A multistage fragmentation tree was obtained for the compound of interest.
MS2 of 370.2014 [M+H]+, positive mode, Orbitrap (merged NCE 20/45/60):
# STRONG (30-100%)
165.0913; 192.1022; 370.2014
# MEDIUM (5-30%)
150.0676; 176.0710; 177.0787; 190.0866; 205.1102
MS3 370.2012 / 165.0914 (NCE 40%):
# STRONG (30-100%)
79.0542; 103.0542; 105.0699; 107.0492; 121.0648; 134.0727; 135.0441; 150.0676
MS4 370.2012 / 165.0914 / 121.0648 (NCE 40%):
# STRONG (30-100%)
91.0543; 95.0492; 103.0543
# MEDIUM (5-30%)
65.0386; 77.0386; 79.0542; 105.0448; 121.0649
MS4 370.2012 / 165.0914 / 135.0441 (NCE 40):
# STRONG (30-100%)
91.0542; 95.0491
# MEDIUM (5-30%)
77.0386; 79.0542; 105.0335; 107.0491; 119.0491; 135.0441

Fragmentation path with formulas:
C22H28NO4+, minus C12H15NO2 gives C10H13O2+, minus C2H4O gives C8H9O+
C22H28NO4+, minus C12H15NO2 gives C10H13O2+, minus C2H6 gives C8H7O2+
- Identify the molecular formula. C22H27NO4
- What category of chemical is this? Alkaloids and derivatives > Protoberberine alkaloids and derivatives
- Compound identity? Corydaline
- Structure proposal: COc1cc2c(cc1OC)C1C(C)c3ccc(OC)c(OC)c3CN1CC2
- Anyone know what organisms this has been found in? Corydalis yanhusuo, Corydalis cava, Corydalis turtschaninovii, Corydalis solida and 14 more
